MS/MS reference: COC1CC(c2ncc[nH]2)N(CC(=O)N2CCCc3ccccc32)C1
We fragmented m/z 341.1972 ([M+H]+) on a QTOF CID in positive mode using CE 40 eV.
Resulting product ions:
msms <- data.frame(mz = c(69.045, 80.050, 95.061, 112.076, 114.092, 118.066, 119.061, 132.081, 134.097, 146.061, 146.097, 148.087, 180.114, 241.134, 273.160),
  intensity = c(3, 100, 3, 8, 7, 5, 6, 5, 3, 3, 19, 5, 7, 28, 31),
  ion = c("C3H5N2+", "C5H6N+", "C5H7N2+", "C6H10NO+", "C6H12NO+", "C8H8N+", "C7H7N2+", "C9H10N+", "C9H12N+", "C9H8NO+", "C10H12N+", "C8H10N3+", "C9H14N3O+", "C15H17N2O+", "C16H21N2O2+"))
